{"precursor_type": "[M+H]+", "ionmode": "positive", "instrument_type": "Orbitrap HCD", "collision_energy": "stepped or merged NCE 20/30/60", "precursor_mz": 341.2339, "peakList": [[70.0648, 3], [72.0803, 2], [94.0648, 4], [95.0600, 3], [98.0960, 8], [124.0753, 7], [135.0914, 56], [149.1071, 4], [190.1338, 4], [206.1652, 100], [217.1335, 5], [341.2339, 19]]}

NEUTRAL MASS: 340.2263
PRECURSOR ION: C20H29N4O+
FRAGMENTS: 206.1652 C12H20N3+; 135.0914 C8H11N2+; 98.0960 C6H12N+
FORMULA: C20H28N4O
SMILES: c1cc(C)ccc1NC(=O)C(CC)N1CCC(c2ccn(C)n2)CC1
